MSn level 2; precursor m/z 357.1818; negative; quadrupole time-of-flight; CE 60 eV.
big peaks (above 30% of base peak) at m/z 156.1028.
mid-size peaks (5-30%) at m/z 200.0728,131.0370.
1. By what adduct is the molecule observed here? [M-H]-
2. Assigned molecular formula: C20H26N2O4
3. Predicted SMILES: O=C(O)CCC1CCCN(C(=O)Cc2ccc(N3CCCC3=O)cc2)C1
